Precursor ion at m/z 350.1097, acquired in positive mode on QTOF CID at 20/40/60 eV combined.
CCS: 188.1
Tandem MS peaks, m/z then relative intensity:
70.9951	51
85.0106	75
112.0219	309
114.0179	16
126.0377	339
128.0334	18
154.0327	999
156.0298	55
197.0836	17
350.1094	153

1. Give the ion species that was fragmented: [M+H]+
2. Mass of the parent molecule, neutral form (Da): 349.1016
3. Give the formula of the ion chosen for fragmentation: C17H21ClN3OS+
4. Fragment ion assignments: 154.0327 C7H8NOS+; 126.0377 C6H8NS+; 112.0219 C5H6NS+
5. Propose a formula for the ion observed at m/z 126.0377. C6H8NS+
6. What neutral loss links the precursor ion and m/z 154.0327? C10H13ClN2
7. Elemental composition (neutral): C17H20ClN3OS
8. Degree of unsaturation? 9
9. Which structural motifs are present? amide, aniline nitrogen, benzene ring, piperazine, thiazole, aryl chloride
10. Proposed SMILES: Cc1nc(CCC(=O)N2CCN(c3ccc(Cl)cc3)CC2)cs1
11. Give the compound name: 1-[4-(4-chlorophenyl)piperazin-1-yl]-3-(2-methyl-1,3-thiazol-4-yl)propan-1-one
